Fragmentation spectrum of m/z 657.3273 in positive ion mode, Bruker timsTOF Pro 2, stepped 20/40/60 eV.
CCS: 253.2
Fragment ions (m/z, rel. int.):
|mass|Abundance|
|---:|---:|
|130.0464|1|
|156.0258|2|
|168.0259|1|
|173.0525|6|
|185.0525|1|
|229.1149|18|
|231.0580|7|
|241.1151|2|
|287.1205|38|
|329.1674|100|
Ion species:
[2M+H]+
Deduce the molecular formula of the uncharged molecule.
C16H22F2N2O3
Compound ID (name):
3,5-difluoro-N-(2-methylpropyl)-4-[2-(propan-2-yloxy)acetamido]benzamide
Structure, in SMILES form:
CC(C)CNC(=O)c1cc(F)c(NC(=O)COC(C)C)c(F)c1
